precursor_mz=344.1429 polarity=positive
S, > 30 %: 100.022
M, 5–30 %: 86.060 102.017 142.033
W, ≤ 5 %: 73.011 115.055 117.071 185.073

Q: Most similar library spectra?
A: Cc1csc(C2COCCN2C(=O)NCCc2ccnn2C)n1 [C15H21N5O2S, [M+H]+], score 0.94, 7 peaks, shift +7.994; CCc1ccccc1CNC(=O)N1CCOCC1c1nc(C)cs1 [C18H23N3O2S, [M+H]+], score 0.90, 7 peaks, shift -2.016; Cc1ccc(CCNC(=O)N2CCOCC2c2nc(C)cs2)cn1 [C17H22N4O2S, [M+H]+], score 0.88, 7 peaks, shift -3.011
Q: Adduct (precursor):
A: [M+H]+
Q: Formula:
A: C18H21N3O2S
Q: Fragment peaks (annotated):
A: 142.033 C6H8NOS+, 100.022 C4H6NS+, 86.060 C4H8NO+
Q: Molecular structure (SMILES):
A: Cc1csc(C2COCCN2C(=O)NCC2Cc3ccccc32)n1
Q: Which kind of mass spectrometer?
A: Bruker timsTOF Pro 2
Q: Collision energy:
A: 40 eV
Q: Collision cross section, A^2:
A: 175.8
